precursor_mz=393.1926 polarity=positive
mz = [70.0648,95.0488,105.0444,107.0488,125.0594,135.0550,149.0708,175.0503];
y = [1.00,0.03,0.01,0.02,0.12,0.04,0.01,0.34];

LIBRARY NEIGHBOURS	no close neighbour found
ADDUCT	[M+H]+
FORMULA	C22H24N4O3
DIAGNOSTIC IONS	70.0648 = pyrrolinium (proline/pyrrolidine immonium)
SMILES	COc1cccc(-c2noc(C3CCCN3C(=O)Nc3cc(C)cc(C)c3)n2)c1
INSTRUMENT	Orbitrap ID-X
COLLISION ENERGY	NCE 60
